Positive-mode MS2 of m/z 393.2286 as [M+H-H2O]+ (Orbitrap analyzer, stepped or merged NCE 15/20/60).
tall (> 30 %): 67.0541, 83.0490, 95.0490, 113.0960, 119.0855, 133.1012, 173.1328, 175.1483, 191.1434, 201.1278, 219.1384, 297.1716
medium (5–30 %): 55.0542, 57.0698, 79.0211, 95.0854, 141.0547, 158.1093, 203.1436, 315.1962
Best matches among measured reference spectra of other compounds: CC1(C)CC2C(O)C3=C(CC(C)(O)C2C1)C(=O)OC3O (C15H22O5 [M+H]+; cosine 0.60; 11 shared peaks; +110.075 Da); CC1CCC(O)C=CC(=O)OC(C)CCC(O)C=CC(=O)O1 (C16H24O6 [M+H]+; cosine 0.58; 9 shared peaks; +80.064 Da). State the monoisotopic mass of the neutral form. 410.2305. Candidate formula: C22H34O7. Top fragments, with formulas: 201.1278 C14H17O+, 191.1434 C13H19O+, 133.1012 C10H13+, 95.0490 C6H7O+, 67.0541 C5H7+. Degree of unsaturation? 6. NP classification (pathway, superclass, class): Terpenoids / Diterpenoids / Labdane diterpenoids. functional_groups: ester, ketone, alcohol. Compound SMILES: C=CC1(C)CC(=O)C2(O)C(C)(O1)C(OC(C)=O)C(O)C1C(C)(C)CCC(O)C12C. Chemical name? forskolin. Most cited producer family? Lamiaceae.
